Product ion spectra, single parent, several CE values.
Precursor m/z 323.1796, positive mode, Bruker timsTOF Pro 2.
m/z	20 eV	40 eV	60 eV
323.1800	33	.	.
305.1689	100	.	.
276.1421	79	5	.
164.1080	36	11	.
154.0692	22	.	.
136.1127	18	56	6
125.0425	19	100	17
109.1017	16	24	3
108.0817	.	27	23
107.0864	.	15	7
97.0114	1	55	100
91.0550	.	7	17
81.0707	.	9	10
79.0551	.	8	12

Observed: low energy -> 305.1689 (C17H25N2OS+) base peak; high energy -> 97.0114 (C5H5S+) base peak.
Adduct	[M+H]+
Fragments	305.1689 C17H25N2OS+; 276.1421 C16H22NOS+; 164.1080 C10H14NO+; 154.0692 C8H12NS+; 136.1127 C9H14N+; 125.0425 C7H9S+; 109.1017 C8H13+; 108.0817 C7H10N+
Formula	C17H26N2O2S
Smiles	CC(Cc1cccs1)NC(=O)C1(C2(O)CCNCC2)CCC1
